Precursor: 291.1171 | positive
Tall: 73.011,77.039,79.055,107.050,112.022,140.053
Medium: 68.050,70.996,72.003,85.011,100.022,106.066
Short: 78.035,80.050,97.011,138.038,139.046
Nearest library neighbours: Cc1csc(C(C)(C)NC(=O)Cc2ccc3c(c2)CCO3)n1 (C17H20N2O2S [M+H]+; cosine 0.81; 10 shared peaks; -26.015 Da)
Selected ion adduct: [M+H]+
Give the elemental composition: C15H18N2O2S
Identify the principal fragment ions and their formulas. 140.053 C7H10NS+, 112.022 C5H6NS+, 107.050 C7H7O+, 79.055 C6H7+, 77.039 C6H5+
Which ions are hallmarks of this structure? 77.039 = phenyl
Resolved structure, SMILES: CCC(NC(=O)Cc1ccccc1O)c1ncc(C)s1
Which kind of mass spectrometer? Bruker timsTOF Pro 2
Energy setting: 60 eV
CCS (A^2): 165.6
